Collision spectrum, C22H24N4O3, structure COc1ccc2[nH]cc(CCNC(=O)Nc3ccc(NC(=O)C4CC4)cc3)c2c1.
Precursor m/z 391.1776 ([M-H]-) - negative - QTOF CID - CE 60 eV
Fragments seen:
low abundance [≤ 5 %]: 133.0419 [C7H5N2O-]; 201.0651
less abundant [5–30 %]: 106.0543 [C6H6N2-]
abundant [> 30 %]: 144.0456 [C9H6NO-]; 174.0799 [C10H10N2O-]; 175.0870 [C10H11N2O-]
Ion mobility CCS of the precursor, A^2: 195.6
